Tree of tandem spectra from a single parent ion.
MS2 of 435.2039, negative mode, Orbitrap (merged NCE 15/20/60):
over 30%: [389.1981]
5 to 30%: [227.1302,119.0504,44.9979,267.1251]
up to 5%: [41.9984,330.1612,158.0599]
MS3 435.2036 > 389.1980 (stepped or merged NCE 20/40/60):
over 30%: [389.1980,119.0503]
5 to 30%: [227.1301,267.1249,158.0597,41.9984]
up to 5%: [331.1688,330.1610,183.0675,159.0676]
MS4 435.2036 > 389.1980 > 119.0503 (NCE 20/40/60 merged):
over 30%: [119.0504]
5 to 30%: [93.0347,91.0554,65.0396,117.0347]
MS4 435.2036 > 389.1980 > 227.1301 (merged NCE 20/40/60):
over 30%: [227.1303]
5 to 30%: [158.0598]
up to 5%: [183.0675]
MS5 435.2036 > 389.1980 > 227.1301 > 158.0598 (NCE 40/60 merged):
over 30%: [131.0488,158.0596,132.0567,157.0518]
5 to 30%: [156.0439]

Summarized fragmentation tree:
C24H27N4O4- -(CH2O2)-> C23H25N4O2- -(C15H18N4O)-> C8H7O-
C24H27N4O4- -(CH2O2)-> C23H25N4O2- -(C10H10O2)-> C13H15N4- -(C5H9)-> C8H6N4-
- Determine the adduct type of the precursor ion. [M+HCOO]-
- What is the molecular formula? C23H26N4O2
- Annotation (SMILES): C1CCCN(c2ncnc3ccc(NC(=O)CCc4ccc(OC)cc4)cc23)C1
- State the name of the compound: 3-(4-METHOXYPHENYL)-N-[4-(PIPERIDIN-1-YL)QUINAZOLIN-6-YL]PROPANAMIDE
